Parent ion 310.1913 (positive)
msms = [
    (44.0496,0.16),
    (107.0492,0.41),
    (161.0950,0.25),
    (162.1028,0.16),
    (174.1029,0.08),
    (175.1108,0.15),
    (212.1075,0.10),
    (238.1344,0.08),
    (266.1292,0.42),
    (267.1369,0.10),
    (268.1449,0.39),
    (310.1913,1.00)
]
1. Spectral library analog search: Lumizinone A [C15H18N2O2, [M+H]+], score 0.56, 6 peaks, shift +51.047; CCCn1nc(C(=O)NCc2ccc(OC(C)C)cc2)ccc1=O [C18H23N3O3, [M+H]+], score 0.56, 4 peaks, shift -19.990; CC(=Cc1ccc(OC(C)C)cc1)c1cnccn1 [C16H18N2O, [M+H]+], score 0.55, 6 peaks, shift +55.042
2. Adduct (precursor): [M+H]+
3. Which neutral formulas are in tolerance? C19H23N3O (-0.3 ppm), C11H25ClFN7 (-1.2 ppm), C14H23F4N3 (+3.9 ppm), C16H24FN3O2 (-4.0 ppm); 7 CHNOPSFCl formulas within 5 ppm
4. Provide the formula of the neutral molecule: C19H23N3O
5. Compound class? Benzenoids > Benzene and substituted derivatives > Diphenylmethanes
6. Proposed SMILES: CC(C)Oc1ccc(Cc2ccc(NC3=NCCN3)cc2)cc1
7. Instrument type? Orbitrap ID-X
8. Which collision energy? merged NCE 20/60
